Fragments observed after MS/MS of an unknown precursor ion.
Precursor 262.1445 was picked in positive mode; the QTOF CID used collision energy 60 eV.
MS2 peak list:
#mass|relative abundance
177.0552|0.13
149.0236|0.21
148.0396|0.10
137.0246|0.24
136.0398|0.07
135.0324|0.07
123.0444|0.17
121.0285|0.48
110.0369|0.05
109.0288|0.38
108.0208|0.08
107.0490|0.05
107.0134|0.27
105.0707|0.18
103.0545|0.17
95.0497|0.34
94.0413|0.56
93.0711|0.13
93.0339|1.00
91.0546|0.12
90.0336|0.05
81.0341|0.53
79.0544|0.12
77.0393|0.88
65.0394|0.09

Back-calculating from [M+H]+, 262.1445 - 1.0073 yields a neutral mass of 261.1372 Da.
Accurate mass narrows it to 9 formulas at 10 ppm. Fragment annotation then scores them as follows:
C8H19N7OS +0.2 ppm, 90%
C15H19NO3 +2.8 ppm, 100%
C10H20ClN5O +6.1 ppm, 62%
C9H20N5O2P +6.7 ppm, 79%
C8H16FN7O2 +8.7 ppm, 79%
C15H19NO3 explains the most fragment signal, so it is taken as the formula (+2.8 ppm, 7 rings plus double bonds).
Sub-formulas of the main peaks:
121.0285 C7H5O2+, loss of C8H15NO
94.0413 C6H6O+, loss of C9H14NO2
93.0339 C6H5O+, loss of C9H15NO2
81.0341 C5H5O+, loss of C10H15NO2
77.0393 C6H5+, loss of C9H15NO3; phenyl
Confirmed: O=C(NC1CCCC1)c1ccc2c(c1)OCCCO2 (C15H19NO3).
